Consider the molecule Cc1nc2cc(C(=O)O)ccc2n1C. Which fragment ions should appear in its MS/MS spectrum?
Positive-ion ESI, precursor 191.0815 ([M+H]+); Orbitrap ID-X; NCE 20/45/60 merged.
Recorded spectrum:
m/z (Th),RelativeIntensity
77.0382,3
79.0539,7
95.0488,5
104.0491,3
106.0648,10
131.0601,7
132.0679,13
145.0757,13
146.0836,2
147.0914,22
159.0550,3
191.0814,100
